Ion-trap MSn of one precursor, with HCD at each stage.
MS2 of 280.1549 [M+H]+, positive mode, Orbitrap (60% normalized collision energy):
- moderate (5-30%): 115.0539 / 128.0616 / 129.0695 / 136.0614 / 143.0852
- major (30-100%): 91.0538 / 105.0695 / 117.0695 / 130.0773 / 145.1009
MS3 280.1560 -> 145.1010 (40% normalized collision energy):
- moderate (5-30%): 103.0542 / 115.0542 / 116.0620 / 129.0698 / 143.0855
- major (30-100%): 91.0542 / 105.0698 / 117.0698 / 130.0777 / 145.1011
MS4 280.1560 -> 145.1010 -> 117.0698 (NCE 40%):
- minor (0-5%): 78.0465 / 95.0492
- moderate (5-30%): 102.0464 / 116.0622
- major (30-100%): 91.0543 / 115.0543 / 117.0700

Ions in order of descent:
C16H18N5+ -(C5H5N5)-> C11H13+ -(C2H4)-> C9H9+
formula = C16H17N5
smiles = c1ccc2c(c1)CCCC2CNc1ncnc2[nH]ncc12
